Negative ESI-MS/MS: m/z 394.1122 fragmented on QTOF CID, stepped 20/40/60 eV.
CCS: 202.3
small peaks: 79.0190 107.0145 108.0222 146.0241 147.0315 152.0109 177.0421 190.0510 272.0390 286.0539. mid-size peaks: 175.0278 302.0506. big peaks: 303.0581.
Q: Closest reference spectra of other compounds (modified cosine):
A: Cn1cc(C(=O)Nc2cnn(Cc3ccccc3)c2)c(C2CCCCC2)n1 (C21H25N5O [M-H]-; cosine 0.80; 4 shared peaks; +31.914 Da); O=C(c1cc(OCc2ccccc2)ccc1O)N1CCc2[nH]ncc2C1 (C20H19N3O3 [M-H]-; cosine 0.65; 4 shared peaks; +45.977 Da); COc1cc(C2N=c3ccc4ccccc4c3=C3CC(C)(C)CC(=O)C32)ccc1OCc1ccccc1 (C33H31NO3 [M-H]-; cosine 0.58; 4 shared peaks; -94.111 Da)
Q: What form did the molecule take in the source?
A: [M-H]-
Q: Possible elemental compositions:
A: C22H21NO4S (+0.9 ppm), C12H16F3N7O5 (+7.5 ppm), C12H24F3N3O4S2 (+8.7 ppm); 145 CHNOPSFCl formulas within 10 ppm
Q: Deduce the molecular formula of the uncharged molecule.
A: C22H21NO4S
Q: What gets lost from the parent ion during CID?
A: C7H8 (toluene) to 302.0506
Q: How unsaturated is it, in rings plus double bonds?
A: 13
Q: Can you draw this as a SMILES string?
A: O=C(c1cc(OCc2ccccc2)ccc1O)N1CCOC(c2ccsc2)C1
